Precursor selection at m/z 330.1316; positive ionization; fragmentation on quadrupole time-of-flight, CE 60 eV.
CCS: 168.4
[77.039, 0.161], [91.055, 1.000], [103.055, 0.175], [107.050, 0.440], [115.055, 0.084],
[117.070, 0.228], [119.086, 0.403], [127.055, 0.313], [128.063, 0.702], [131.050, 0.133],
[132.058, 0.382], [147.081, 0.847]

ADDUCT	[M+H]+
FORMULA	C16H18F3NO3
FRAGMENTS	132.058 C6H9FO2+; 103.055 C8H7+; 77.039 C6H5+
NAME	(3S,4S)-1-[2-(2,3-dihydro-1-benzofuran-5-yl)ethyl]-4-(trifluoromethyl)pyrrolidine-3-carboxylic acid
SMILES	O=C(O)C1CN(CCc2ccc3c(c2)CCO3)CC1C(F)(F)F
